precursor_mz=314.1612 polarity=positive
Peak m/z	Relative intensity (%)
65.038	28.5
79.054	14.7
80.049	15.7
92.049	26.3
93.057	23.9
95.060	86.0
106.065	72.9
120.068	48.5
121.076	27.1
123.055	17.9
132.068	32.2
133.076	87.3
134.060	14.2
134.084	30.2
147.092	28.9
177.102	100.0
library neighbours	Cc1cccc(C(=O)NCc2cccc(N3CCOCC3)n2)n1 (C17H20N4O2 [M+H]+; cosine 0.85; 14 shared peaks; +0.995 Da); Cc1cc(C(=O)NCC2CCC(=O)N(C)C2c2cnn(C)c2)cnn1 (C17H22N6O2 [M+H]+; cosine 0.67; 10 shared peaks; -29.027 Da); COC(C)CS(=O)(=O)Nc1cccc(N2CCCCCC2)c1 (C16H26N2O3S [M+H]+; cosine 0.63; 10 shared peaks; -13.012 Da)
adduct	[M+H]+
formula	C16H19N5O2
groups	amide, pyridine, morpholine
smiles	Cc1cc(C(=O)NCc2cccc(N3CCOCC3)n2)cnn1
instrument	Orbitrap ID-X
collision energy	NCE 60
